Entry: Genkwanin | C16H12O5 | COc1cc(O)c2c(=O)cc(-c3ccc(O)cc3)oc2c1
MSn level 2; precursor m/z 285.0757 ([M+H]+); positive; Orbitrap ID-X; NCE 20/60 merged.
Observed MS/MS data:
119.049,5 <C8H7O+>
120.057,3
121.028,2
124.015,15
145.028,3 <C9H5O2+>
167.034,9
187.039,4
197.060,6
213.055,5
242.057,45 <C14H10O4+>
270.052,7 <C15H10O5+>
285.076,100 <C16H13O5+>
